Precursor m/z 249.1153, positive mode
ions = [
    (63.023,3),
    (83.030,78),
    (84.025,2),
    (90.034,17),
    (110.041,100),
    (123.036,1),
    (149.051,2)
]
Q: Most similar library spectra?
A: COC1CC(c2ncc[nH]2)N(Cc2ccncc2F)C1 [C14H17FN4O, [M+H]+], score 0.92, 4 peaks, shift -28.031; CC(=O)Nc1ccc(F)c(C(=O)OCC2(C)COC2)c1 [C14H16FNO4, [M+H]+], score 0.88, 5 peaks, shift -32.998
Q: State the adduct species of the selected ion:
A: [M+H]+
Q: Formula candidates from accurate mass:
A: C14H17ClN2 (0.0 ppm), C12H13FN4O (+2.8 ppm), C10H18FN2O2P (-3.9 ppm), C7H16N6O2S (+10.0 ppm); 14 CHNOPSFCl formulas within 10 ppm
Q: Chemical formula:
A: C12H13FN4O
Q: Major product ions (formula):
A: 110.041 C6H5FN+, 63.023 C5H3+
Q: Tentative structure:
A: CCOc1cc(NCc2ncccc2F)ncn1
Q: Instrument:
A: Bruker timsTOF Pro 2
Q: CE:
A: 60 eV
Q: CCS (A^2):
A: 154.5
